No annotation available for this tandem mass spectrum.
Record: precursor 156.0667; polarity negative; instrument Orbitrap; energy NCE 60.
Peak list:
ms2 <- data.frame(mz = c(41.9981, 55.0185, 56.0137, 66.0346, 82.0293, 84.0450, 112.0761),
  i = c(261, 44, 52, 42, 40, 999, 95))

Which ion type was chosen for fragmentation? [M-H]-
Neutral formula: C7H11NO3
Report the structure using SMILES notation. N(C)C(=O)C1(C(=O)O)CCC1
